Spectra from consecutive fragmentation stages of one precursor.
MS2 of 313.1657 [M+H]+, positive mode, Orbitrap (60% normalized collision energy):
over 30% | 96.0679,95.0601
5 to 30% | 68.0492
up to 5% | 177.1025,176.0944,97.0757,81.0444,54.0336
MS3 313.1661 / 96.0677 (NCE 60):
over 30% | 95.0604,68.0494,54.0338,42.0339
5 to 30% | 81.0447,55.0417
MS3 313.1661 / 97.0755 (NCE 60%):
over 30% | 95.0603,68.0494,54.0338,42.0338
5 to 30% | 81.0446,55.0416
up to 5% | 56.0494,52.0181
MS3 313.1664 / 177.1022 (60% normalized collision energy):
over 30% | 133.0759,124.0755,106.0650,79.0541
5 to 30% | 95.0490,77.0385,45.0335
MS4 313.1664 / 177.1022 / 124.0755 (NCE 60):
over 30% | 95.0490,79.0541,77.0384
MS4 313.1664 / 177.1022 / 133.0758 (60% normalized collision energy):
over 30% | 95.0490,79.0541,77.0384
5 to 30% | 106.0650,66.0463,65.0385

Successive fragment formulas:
C17H21N4O2+, minus C12H13N2O2 gives C5H8N2+
C17H21N4O2+, minus C12H12N2O2 gives C5H9N2+
C17H21N4O2+, minus C7H8N2O gives C10H13N2O+, minus C3H3N gives C7H10NO+
C17H21N4O2+, minus C7H8N2O gives C10H13N2O+, minus C2H4O gives C8H9N2+
formula: C17H20N4O2
smiles: CC(=O)Nc1c(OCc2cncn2C)n(C)c2c(C)cccc12
